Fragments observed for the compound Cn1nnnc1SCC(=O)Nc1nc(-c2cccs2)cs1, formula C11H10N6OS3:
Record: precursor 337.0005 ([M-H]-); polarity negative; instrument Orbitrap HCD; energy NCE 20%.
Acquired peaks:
[(42.0093,6.3) | (55.0295,58.3) | (57.9751,7.9) (CNS-) | (115.0078,46.0) (C2H3N4S-) | (155.0024,10.7) (C4H3N4OS-) | (179.9814,16.1) (C7H4N2S2-) | (180.9894,9.5) (C7H5N2S2-) | (189.0120,44.0) | (190.9275,25.3) | (224.9615,6.7) (C8H5N2S3-) | (237.9457,6.6) (C9H4NOS3-) | (252.9565,10.3) (C9H5N2OS3-) | (263.0171,54.4) | (337.0002,100.0) (C11H9N6OS3-)]
